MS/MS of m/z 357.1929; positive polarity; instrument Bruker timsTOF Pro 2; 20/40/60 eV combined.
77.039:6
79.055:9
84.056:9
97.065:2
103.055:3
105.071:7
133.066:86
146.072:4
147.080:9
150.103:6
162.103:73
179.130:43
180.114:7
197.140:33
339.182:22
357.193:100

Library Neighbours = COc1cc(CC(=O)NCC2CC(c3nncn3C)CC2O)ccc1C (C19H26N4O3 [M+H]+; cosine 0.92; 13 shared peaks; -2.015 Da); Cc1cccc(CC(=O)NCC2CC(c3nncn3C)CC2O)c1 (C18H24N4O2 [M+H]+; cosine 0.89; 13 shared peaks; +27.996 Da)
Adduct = [M+H]+
Neutral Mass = 356.1848
Candidate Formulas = C19H24N4O3 (+2.2 ppm), C17H29N2O4P (-2.4 ppm), C19H32O2S2 (+3.5 ppm); 50 CHNOPSFCl formulas within 10 ppm
Formula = C19H24N4O3
Precursor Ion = C19H25N4O3+
Fragments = 339.182 C19H23N4O2+; 197.140 C9H17N4O+; 179.130 C9H15N4+; 162.103 C9H12N3+; 133.066 C9H9O+
Diagnostic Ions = 77.039 = phenyl
Smiles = Cn1cnnc1C1CC(O)C(CNC(=O)Cc2ccc3c(c2)CCO3)C1
